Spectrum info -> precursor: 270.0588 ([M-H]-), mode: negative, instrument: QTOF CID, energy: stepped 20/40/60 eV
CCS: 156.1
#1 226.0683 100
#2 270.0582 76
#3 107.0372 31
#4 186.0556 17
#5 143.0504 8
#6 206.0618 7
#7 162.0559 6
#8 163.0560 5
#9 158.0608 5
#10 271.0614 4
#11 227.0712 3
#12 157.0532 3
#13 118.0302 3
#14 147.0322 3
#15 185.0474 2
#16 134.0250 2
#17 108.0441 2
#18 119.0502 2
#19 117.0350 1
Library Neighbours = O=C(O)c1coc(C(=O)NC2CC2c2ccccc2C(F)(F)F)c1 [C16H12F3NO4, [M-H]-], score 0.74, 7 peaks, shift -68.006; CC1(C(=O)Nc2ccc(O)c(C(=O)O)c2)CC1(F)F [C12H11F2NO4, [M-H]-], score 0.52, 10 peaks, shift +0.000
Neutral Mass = 271.0656
Candidate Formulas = C10H14ClN5S (+0.9 ppm), C12H11F2NO4 (+1.7 ppm), C8H10FN7OS (+3.4 ppm), C9H19Cl2N3S (-5.9 ppm); 29 CHNOPSFCl formulas within 10 ppm
Formula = C12H11F2NO4
Fragments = 226.0683 C11H10F2NO2-; 206.0618 C11H9FNO2-; 186.0556 C11H8NO2-; 162.0559 C9H8NO2-; 107.0372 C6H5NO-
Name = 5-(3,3-difluorocyclobutaneamido)-2-hydroxybenzoic acid
Smiles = O=C(O)c1cc(NC(=O)C2CC(F)(F)C2)ccc1O
